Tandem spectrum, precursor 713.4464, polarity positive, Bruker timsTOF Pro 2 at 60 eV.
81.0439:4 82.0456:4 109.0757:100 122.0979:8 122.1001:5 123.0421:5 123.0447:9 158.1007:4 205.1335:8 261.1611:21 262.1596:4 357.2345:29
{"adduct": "[2M+H]+", "formula": "C20H28N4O2", "fragments": "261.1611 C15H21N2O2+, 123.0447 C7H7O2+, 109.0757 C6H9N2+", "rdbe": "9", "smiles": "CCn1ccnc1CN(C(=O)c1oc(C)cc1C)C1CC12CCNCC2"}
